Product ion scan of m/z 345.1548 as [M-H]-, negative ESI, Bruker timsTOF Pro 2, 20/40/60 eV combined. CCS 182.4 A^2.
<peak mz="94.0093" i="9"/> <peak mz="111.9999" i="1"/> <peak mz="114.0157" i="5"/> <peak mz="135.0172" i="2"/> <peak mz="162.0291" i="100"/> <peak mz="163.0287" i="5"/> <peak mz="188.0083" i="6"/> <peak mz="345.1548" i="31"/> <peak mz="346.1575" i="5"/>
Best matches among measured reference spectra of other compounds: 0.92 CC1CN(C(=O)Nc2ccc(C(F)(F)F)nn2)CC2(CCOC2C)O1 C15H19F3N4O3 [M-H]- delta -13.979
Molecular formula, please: C15H21F3N4O2
Which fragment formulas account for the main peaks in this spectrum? 188.0083 C6HF3N3O-; 162.0291 C5H3F3N3-; 114.0157 C5H2F2N-
Compound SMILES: CC(O)CN(C(=O)Nc1ccc(C(F)(F)F)nn1)C1CCCCC1
